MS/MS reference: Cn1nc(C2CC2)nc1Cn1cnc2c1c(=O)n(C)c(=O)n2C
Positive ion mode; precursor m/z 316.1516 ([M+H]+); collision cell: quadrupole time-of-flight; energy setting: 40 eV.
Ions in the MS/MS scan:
68.0500 (8) 94.0656 (5) 95.0609 (17) 96.0680 (17) 108.0560 (3)(C5H6N3+) 109.0766 (4) 121.0636 (2) 122.0715 (12)(C6H8N3+) 124.0873 (3)(C6H10N3+) 136.0873 (100)(C7H10N3+) 137.0948 (56) 163.0981 (23) 193.0727 (8)(C8H9N4O2+) 231.1356 (12) 259.1304 (3) 316.1515 (8)(C14H18N7O2+)
CCS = 172.8
